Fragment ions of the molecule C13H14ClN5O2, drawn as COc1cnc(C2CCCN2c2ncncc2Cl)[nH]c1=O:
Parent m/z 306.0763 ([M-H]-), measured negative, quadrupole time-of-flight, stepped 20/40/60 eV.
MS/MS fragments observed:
92.0246 <40> (C4H2N3-)
119.0356 <9>
121.0405 <12> (C6H5N2O-)
122.0483 <30>
124.0270 <15>
127.0067 <9> (C5H4ClN2-)
128.0018 <55> (C4H3ClN3-)
136.0276 <8>
150.0427 <31>
154.0177 <33> (C6H5ClN3-)
198.0413 <11> (C9H4N5O-)
199.0491 <39>
227.0445 <23> (C10H5N5O2-)
242.0675 <8> (C11H8N5O2-)
291.0514 <49> (C12H10ClN5O2-)
306.0761 <100> (C13H13ClN5O2-)
CCS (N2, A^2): 181.1
